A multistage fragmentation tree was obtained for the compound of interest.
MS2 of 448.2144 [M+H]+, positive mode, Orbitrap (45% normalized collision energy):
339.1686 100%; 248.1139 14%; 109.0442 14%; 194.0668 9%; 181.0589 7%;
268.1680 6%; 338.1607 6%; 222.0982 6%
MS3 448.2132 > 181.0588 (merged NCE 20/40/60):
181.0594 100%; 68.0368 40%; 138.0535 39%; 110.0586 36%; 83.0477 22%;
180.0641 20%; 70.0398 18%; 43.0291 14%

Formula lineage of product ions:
C25H27FN5O2+ -(C19H20F)-> C6H7N5O2+
Formula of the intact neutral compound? C25H26FN5O2
Elucidated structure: Cn1c(=O)[nH]c(=O)c2c1nc(N1CCC(Cc3ccccc3)CC1)n2Cc1ccccc1F
